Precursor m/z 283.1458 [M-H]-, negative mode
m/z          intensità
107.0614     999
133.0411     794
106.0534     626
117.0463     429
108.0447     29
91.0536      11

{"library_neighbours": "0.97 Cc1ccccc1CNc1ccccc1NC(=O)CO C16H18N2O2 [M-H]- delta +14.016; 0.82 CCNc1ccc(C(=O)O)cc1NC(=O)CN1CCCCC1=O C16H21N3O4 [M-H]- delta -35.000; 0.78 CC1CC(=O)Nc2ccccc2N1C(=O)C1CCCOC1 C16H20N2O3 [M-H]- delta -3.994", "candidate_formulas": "C11H26Cl2N4 (-1.3 ppm), C17H20N2O2 (+2.1 ppm), C7H18F2N8O2 (+3.5 ppm), C11H22F2N2O4 (-5.9 ppm); 23 CHNOPSFCl formulas within 10 ppm", "formula": "C17H20N2O2", "smiles": "Cc1ccccc1CNc1ccccc1NC(=O)C(C)O", "instrument": "Bruker timsTOF Pro 2", "collision_energy": "40 eV", "ccs": "171.7"}
